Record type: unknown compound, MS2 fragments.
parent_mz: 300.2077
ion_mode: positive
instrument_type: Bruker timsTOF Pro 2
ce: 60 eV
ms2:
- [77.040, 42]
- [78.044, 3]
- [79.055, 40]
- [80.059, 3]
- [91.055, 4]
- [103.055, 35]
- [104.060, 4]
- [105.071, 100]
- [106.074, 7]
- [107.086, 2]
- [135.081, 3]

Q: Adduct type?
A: [M+H]+
Q: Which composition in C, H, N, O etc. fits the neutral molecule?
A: C18H25N3O
Q: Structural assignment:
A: COc1ccc(C)cc1CN1CCC(c2ccnn2C)CC1
